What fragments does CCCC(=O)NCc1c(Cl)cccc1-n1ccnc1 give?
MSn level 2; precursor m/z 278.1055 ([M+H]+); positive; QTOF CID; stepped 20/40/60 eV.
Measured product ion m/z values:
STRONG, over 30%:
156.069 [C10H8N2+] 208.065 [C10H11ClN3+] 278.106 [C14H17ClN3O+]
MEDIUM, 5 to 30%:
129.057 155.061 164.027 [C9H7ClN+] 191.038 [C10H8ClN2+] 260.096 [C14H15ClN3+]
CCS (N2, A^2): 162.4
